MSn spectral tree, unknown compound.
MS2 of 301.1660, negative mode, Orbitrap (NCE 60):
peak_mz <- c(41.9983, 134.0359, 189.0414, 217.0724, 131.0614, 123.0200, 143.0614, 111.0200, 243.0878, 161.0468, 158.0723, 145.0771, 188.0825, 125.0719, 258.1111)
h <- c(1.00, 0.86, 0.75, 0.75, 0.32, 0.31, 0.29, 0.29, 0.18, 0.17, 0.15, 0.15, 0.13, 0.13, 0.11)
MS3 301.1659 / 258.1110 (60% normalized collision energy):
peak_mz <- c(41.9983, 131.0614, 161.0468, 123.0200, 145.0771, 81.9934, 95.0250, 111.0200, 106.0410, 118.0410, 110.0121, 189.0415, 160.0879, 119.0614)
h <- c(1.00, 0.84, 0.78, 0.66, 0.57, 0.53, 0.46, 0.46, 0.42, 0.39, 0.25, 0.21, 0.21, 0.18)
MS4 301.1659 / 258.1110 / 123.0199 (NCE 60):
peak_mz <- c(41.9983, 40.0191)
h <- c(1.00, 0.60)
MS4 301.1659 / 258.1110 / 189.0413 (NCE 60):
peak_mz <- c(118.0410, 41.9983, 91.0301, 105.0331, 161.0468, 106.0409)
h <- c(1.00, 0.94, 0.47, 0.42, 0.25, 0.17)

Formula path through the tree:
C16H21N4O2-, minus C3H7 gives C13H14N4O2-, minus C8H11N2 gives C5H3N2O2-
C16H21N4O2-, minus C3H7 gives C13H14N4O2-, minus C5H9 gives C8H5N4O2-
Precursor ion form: [M-H]-
What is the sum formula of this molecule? C16H22N4O2
Chemical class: Carboxylic acids and derivatives / Amino acids, peptides, and analogues
Canonical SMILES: C=CC(C)(C)c1[nH]cnc1C=C1NC(=O)C(C(C)C)NC1=O
Proposed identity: Aurantiamine
In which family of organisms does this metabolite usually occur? Trichocomaceae
